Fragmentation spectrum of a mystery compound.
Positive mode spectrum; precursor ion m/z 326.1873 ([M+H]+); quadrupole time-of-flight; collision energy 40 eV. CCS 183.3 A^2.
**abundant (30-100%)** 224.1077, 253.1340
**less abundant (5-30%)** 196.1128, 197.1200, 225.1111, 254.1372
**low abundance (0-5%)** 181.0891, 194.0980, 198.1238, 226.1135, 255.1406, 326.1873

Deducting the [M+H]+ adduct from the precursor gives 326.1873 - 1.0073 = 325.1800 Da.
Neutral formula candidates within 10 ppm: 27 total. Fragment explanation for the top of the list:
C19H23N3O2 +3.1 ppm, 86%
C11H27N5O4S +5.1 ppm, 85%
C12H20FN9O +7.8 ppm, 85%
Fragment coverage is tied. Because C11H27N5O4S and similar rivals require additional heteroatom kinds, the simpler C19H23N3O2 is chosen (+3.1 ppm; RDBE 10).
Diagnostic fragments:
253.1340 C16H17N2O+, loss of C3H7NO
224.1077 C15H14NO+, loss of C4H10N2O
197.1200 C14H15N+, loss of C5H9N2O2
196.1128 C14H14N+, loss of C5H10N2O2
Answer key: N-ethyl-2-[(7-methyl-1,2,3,4-tetrahydroacridin-9-yl)formamido]acetamide (C19H23N3O2); SMILES CCNC(=O)CNC(=O)c1c2c(nc3ccc(C)cc13)CCCC2
